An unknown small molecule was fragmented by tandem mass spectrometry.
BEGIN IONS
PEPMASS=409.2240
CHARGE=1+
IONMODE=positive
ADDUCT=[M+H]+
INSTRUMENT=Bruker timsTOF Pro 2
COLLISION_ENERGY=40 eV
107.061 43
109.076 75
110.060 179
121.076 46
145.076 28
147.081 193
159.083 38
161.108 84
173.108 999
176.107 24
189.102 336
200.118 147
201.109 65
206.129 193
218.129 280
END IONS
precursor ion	C23H29N4O3+
fragments	218.129 C12H16N3O+; 206.129 C11H16N3O+; 200.118 C12H14N3+; 189.102 C11H13N2O+; 173.108 C11H13N2+; 161.108 C10H13N2+; 147.081 C10H11O+; 110.060 C6H8NO+
formula	C23H28N4O3
groups	amide, methoxy, aniline nitrogen, benzene ring, pyridine, piperidine
smiles	COc1ccc2c(c1)C(C(=O)NCc1cccnc1N1CCC(C(N)=O)CC1)CC2
